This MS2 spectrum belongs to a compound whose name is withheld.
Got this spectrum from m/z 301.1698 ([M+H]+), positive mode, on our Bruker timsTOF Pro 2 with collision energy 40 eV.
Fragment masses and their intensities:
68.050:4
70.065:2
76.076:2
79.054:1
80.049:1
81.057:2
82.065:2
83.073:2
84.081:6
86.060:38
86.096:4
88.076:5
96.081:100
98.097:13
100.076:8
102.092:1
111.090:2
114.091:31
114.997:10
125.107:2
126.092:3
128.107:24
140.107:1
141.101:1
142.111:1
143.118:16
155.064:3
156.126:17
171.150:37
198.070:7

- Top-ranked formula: C13H24N4O2S
- What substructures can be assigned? alcohol, tertiary amine, pyrrolidine
- What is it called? 2-{[(2R,3R)-1-[(5-ethoxy-1,3,4-thiadiazol-2-yl)methyl]-2-methylpyrrolidin-3-yl](methyl)amino}ethan-1-ol
- Which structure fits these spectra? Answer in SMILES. C(CO)N(C)C1CCN(Cc2nnc(OCC)s2)C1C
